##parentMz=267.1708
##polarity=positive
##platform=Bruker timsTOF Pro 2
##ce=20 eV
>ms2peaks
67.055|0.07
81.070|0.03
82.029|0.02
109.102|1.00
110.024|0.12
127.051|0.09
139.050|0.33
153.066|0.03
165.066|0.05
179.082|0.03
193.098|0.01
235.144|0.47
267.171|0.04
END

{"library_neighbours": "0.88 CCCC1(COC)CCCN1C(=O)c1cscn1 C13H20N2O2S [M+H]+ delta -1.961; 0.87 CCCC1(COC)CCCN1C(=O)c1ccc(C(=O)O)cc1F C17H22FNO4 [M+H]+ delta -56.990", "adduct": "[M+H]+", "formula": "C14H22N2O3", "neutral_losses": "CH4O (methanol) to 235.144", "smiles": "CCCC1(COC)CCCN1C(=O)c1cc(C)no1"}
